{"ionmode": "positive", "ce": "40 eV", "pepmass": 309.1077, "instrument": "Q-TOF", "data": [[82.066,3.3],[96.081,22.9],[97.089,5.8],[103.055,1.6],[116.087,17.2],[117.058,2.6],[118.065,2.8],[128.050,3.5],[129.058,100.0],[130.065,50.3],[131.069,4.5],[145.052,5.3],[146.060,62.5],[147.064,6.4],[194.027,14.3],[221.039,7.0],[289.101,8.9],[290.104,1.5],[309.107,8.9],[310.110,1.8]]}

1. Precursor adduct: [M+H]+
2. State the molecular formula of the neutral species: C15H17FN2O2S
3. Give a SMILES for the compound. CC1(F)CCCN(S(=O)(=O)c2ccc3ncccc3c2)C1
4. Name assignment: 6-[(3-fluoro-3-methylpiperidin-1-yl)sulfonyl]quinoline
